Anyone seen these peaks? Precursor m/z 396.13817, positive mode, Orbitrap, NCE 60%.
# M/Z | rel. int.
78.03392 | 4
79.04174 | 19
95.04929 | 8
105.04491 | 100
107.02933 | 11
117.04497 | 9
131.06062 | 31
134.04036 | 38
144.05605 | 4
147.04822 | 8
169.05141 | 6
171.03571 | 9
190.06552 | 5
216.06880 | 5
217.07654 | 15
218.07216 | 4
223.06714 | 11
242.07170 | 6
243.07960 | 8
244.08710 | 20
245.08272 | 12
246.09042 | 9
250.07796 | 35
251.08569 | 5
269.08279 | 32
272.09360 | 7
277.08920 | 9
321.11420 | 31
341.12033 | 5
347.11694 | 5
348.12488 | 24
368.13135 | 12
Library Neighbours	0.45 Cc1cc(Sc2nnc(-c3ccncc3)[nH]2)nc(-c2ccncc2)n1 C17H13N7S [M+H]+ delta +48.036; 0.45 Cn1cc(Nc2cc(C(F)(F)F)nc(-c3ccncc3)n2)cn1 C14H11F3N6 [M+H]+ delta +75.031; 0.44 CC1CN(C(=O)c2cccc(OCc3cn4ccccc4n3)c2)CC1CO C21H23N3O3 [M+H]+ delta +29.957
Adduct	[M+H]+
Neutral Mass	395.1295
Formula	C22H14FN7
Groups	benzene ring; pyridine; pyrimidine; aryl fluoride
Smiles	Fc1ccccc1-c1nc(-c2cccnc2)ncc1-c1nnnn1-c1ccccc1
